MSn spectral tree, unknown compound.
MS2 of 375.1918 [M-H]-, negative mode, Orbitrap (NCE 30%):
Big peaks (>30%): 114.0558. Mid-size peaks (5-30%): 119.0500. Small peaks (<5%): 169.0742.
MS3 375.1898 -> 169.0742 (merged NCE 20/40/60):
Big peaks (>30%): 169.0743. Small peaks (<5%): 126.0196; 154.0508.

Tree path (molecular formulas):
C20H27N2O5- -(C12H16NO2)-> C8H11NO3-
Formula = C20H28N2O5
Class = Organic acids and derivatives > Carboxylic acids and derivatives > Amino acids, peptides, and analogues
Smiles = CC(C)C(C(=O)N1CCCC1C(=O)O)N(C)C(=O)C(O)Cc1ccccc1
